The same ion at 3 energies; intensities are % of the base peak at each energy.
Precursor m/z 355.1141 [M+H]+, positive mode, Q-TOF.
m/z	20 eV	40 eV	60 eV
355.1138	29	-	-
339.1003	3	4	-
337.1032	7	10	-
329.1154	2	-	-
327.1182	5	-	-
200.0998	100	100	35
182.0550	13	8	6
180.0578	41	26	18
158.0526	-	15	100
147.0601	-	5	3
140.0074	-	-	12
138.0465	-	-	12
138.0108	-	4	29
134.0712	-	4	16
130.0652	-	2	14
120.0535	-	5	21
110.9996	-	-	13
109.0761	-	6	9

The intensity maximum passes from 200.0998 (C9H12F2N3+) at low energy to 158.0526 (C6H6F2N3+) at high energy.
Assigned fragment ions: 200.0998 C9H12F2N3+, 180.0578 C10H11ClN+, 158.0526 C6H6F2N3+, 138.0465 C6H5FN3+, 138.0108 C7H5ClN+, 134.0712 C7H8N3+, 130.0652 C9H8N+, 120.0535 C6H6N3+. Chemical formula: C16H17ClF2N4O. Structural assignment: O=C1C(Nc2cnn(CC(F)F)c2)CCCN1c1ccccc1Cl.
